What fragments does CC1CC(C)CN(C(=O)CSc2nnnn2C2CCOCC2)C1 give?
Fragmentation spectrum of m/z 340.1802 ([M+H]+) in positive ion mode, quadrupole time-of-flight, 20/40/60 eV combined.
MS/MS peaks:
strong (>30%): 144.0850 [C7H14NS+] 186.0956 [C9H16NOS+] 340.1805 [C15H26N5O2S+]
medium (5-30%): 76.0218 [C2H6NS+] 83.0858 [C6H11+] 112.1129 [C7H14N+] 114.1284 [C7H16N+] 126.1285 [C8H16N+] 140.1078 [C8H14NO+] 143.0026 [C3H3N4OS+] 146.0814 158.1003 [C8H16NS+] 188.0933 227.0603 [C8H11N4O2S+] 256.1228 [C10H18N5OS+]
weak (<5%): 67.0546 [C5H7+] 70.0659 [C4H8N+] 85.0651 [C5H9O+] 97.1020 [C7H13+] 154.1237 [C9H16NO+]
CCS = 184.2
